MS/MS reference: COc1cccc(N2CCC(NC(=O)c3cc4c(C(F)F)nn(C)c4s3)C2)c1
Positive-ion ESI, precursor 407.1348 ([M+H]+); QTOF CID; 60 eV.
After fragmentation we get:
HIGH (> 30 %): 215.009 [C8H5F2N2OS+]
MID (5–30 %): 110.007 145.988 161.085 187.015 [C7H5F2N2S+]
LOW (≤ 5 %): 133.089 136.076 143.043 176.108
CCS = 201.8
